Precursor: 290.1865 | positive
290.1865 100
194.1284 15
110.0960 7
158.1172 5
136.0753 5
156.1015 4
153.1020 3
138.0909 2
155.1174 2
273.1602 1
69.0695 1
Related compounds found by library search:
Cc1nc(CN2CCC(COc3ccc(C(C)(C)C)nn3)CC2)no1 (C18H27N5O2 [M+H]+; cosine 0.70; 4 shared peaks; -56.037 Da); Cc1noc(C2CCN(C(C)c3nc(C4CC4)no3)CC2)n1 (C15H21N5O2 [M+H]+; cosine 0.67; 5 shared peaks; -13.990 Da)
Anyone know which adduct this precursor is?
[M+H]+
Molecular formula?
C16H23N3O2
Fragmentation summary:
194.1284 C10H16N3O+, 136.0753 C8H10NO+, 110.0960 C7H12N+
Assigned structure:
COc1cc(CCNC(=O)C23CCCC2NCC3)ccn1
Exam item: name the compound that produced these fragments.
rac-(3aR,6aS)-N-[2-(2-methoxypyridin-4-yl)ethyl]-octahydrocyclopenta[b]pyrrole-3a-carboxamide
Instrument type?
Orbitrap ID-X
Energy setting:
NCE 20%
